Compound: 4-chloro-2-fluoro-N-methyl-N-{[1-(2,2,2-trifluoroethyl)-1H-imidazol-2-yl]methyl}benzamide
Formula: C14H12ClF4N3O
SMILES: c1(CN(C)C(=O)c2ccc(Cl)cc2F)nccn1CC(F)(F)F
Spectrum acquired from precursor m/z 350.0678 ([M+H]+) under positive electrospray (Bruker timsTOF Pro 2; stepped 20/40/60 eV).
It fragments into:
idx	m/z (Th)	Int.	Annotation
1	128.991	9	C6H3ClF+
2	156.986	32	C7H3ClFO+
3	163.048	100	C6H6F3N2+
4	350.068	24	C14H13ClF4N3O+
CCS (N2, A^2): 172.3
